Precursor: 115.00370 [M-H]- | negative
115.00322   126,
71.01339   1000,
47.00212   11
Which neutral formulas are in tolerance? C4H4O4 (+0.2 ppm). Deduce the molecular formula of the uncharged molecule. C4H4O4. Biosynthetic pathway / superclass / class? Fatty acids / Fatty Acids and Conjugates. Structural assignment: O=C(O)C=CC(=O)O. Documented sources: Arabidopsis thaliana, Caenorhabditis elegans, among others. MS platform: Orbitrap ID-X. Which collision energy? 20% (normalized).
